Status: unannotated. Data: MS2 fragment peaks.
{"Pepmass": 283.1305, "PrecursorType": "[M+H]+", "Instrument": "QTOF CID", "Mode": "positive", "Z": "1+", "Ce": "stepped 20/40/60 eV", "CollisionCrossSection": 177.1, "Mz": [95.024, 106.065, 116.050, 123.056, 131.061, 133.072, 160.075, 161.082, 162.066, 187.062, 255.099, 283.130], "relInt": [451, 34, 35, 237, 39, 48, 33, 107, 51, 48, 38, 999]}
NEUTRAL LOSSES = C2H4 (ethylene) to 255.099
FORMULA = C14H14N6O
SMILES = CCn1cc(C(=O)Nc2ccc(-n3ccnn3)cc2)cn1
